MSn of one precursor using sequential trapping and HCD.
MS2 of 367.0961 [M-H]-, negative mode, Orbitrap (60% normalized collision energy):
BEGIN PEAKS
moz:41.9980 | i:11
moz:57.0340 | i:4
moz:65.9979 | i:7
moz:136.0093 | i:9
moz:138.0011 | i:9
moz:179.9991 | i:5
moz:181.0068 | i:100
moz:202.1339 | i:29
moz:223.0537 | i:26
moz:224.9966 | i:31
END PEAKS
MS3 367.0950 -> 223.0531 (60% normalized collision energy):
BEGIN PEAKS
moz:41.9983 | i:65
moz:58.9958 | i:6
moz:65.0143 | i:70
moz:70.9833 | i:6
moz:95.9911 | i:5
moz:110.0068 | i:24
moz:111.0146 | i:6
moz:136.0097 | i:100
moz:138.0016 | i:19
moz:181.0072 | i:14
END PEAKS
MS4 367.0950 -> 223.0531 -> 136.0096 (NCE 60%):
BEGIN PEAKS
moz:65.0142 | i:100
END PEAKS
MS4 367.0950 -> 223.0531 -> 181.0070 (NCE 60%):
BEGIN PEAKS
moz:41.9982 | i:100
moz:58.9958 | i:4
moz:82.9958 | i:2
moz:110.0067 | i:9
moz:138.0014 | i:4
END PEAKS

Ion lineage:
C16H19N2O6S- -(C6H8O4)-> C10H11N2O2S- -(C4H7O2)-> C6H4N2S-
C16H19N2O6S- -(C6H8O4)-> C10H11N2O2S- -(C3H6)-> C7H5N2O2S-
Formula: C16H20N2O6S
Smiles: Cc1c(C(=O)O)sc2[nH]c(=O)n(C(C)(C)C(=O)OC(C)(C)C)c(=O)c12
